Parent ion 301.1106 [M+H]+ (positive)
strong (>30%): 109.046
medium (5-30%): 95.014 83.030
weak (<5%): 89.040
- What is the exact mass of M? 300.1023
- Candidate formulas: C7H15ClF2N8O (+2.6 ppm), C9H21ClN4O3S (+3.4 ppm), C15H13FN4O2 (+3.6 ppm), C8H21N4O4PS (+4.0 ppm); 44 CHNOPSFCl formulas within 10 ppm
- Which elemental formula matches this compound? C15H13FN4O2
- Fragment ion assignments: 109.046 C7H6F+, 95.014 C5H3O2+
- Assigned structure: Cc1c(NC(=O)c2ccoc2)nnn1Cc1ccccc1F
- Record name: N-{1-[(2-fluorophenyl)methyl]-5-methyl-1H-1,2,3-triazol-4-yl}furan-3-carboxamide
- Which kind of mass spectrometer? Bruker timsTOF Pro 2
- Energy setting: 60 eV
- CCS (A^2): 167.6
